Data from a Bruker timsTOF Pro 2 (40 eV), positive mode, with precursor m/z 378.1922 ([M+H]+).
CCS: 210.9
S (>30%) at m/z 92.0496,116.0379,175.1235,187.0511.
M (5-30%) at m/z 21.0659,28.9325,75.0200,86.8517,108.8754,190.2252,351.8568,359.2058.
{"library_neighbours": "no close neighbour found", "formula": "C21H23N5O2", "fragments": "187.0511 C10H7N2O2+, 175.1235 C11H15N2+, 116.0379 C7H4N2+, 92.0496 C6H6N+", "groups": "amide; tertiary amine; benzene ring; pyridine; piperidine", "smiles": "Cc1noc(-c2ccccc2C(=O)NC2CCN(Cc3ccncc3)CC2)n1"}
